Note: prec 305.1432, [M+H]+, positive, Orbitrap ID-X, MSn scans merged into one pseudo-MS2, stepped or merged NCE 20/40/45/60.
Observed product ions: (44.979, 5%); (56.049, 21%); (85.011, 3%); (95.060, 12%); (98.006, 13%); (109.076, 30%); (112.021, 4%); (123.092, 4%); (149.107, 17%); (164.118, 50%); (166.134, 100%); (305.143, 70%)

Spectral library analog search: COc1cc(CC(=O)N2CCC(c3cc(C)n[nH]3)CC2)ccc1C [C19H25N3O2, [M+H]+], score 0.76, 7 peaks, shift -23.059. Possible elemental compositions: C15H26ClO2P (+0.1 ppm), C15H20N4OS (+0.5 ppm), C11H23ClF2N2O3 (-2.0 ppm), C12H21FN4O2S (-3.3 ppm), C9H23Cl2FN6 (+4.6 ppm); 17 CHNOPSFCl formulas within 5 ppm. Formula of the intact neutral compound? C15H20N4OS. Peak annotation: 166.134 C9H16N3+, 164.118 C9H14N3+, 109.076 C6H9N2+. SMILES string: Cc1cc(C2CCN(C(=O)CCc3cncs3)CC2)n[nH]1.
